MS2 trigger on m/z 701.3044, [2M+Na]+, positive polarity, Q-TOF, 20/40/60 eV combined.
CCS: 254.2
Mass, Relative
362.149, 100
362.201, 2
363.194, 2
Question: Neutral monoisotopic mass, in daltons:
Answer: 339.1583
Question: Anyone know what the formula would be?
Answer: C19H21N3O3
Question: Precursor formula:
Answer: C38H42N6NaO6+
